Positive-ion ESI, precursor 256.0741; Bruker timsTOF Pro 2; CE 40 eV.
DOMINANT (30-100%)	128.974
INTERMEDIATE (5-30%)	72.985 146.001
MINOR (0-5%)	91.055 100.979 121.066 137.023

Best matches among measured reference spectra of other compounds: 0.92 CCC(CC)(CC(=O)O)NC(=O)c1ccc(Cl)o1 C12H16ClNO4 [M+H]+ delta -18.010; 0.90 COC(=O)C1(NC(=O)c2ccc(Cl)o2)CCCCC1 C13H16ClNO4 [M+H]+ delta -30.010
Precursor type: [M+H-H2O]+
State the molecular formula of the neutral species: C12H16ClNO4
Top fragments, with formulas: 146.001 C5H5ClNO2+; 128.974 C5H2ClO2+; 100.979 C4H2ClO+; 91.055 C7H7+; 72.985 C3H2Cl+
Structure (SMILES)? CCC(CC)(CNC(=O)c1ccc(Cl)o1)C(=O)O
